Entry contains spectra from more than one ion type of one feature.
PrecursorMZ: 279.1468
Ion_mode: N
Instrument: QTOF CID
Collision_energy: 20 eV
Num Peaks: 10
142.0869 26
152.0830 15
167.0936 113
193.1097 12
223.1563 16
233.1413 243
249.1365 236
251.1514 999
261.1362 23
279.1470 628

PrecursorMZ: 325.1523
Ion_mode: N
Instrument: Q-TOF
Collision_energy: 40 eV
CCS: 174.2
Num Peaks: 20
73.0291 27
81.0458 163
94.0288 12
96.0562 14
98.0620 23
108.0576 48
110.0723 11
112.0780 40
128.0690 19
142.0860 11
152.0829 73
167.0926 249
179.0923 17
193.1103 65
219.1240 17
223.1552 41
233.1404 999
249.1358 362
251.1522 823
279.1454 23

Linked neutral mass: 280.1541 from 279.1468 as [M-H]-, 280.1541 from 325.1523 as [M+HCOO]-
- Molecular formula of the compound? C13H20N4O3
- Formula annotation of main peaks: from the [M-H]- precursor, 251.1514 C12H19N4O2-; 249.1365 C12H17N4O2-; 233.1413 C12H17N4O-; 167.0936 C7H11N4O-
- Can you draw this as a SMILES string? Cn1nccc1CNC(=O)CN1CCCCC(O)C1=O
